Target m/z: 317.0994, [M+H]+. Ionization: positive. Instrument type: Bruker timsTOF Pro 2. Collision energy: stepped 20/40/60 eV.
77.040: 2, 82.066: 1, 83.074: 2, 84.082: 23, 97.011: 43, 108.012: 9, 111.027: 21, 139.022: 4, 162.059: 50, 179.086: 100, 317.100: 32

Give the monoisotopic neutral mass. 316.0915. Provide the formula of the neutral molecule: C13H20N2O3S2. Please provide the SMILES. CS(=O)(=O)N1CCCC1CNC(=O)CCc1ccsc1.
